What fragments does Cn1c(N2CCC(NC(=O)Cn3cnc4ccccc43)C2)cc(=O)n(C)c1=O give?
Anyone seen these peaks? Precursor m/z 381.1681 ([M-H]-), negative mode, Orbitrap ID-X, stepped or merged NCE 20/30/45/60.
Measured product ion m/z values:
381.1690 100
223.1190 22
174.0667 32
154.0615 18
131.0608 23
117.0453 20
41.9980 21
